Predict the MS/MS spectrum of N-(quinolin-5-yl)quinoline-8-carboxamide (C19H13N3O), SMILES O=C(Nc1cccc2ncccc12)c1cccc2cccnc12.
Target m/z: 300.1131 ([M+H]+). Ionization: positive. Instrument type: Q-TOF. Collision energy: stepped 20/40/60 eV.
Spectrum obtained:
High (> 30 %): 300.1139 [C19H14N3O+]; 156.0449 [C10H6NO+]; 128.0499 [C9H6N+]
Mid (5–30 %): 101.0390; 146.0605
Low (≤ 5 %): 77.0388 [C6H5+]; 130.0631; 282.1026 [C19H12N3+]; 155.0610 [C10H7N2+]; 171.0559 [C10H7N2O+]; 144.0685 [C9H8N2+]; 117.0579
CCS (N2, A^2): 170.2
